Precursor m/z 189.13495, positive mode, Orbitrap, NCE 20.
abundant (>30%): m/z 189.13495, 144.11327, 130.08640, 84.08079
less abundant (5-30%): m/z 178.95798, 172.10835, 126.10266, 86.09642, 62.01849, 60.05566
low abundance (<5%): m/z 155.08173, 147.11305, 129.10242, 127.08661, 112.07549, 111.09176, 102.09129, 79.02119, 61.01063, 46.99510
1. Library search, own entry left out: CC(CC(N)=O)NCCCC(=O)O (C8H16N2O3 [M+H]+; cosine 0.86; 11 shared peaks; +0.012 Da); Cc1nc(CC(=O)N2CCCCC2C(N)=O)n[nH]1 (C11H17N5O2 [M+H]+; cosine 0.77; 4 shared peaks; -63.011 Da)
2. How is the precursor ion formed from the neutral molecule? [M+H]+
3. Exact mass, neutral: 188.1273
4. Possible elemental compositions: C7H16N4O2 (+1.8 ppm)
5. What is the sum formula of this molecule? C7H16N4O2
6. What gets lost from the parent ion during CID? H3N (ammonia) to 172.10835
7. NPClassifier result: Amino acids and Peptides / Small peptides
8. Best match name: L-Homoarginine
9. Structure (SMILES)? NC(N)=NCCCCC(N)C(=O)O
10. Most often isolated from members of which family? Fabaceae
